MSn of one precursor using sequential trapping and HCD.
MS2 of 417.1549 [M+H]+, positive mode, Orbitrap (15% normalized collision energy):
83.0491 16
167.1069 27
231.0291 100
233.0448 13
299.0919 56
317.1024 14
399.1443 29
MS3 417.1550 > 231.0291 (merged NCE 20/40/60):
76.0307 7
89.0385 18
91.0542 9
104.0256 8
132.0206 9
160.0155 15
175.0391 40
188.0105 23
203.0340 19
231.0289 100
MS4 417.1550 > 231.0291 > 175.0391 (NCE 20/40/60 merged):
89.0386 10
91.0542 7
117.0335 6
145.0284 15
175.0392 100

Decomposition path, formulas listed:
C22H25O8+ -(C10H18O3)-> C12H7O5+ -(C2O2)-> C10H7O3+
formula: C22H24O8
class: Furanocoumarins
smiles: CC=C(C)C(=O)OC(COc1c2occc2c(OC)c2ccc(=O)oc12)C(C)(C)O
name: [3-Hydroxy-1-(4-methoxy-7-oxofuro[3,2-g]chromen-9-yl)oxy-3-methylbutan-2-yl] (E)-2-methylbut-2-enoate
